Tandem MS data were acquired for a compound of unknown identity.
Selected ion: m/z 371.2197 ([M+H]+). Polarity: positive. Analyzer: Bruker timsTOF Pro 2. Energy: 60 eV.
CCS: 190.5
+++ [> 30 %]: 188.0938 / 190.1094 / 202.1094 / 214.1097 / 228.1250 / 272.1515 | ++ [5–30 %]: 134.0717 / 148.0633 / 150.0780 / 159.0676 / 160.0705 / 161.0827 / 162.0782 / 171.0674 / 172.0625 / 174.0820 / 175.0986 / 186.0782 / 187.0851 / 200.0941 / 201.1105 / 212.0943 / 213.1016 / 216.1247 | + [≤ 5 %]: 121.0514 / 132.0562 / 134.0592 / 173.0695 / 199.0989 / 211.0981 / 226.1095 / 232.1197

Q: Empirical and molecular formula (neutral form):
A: C19H26N6O2
Q: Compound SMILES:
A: C1CCOC1CN(CC(=O)N1CCCC1)c1ncnc2c1ncn2C1CC1
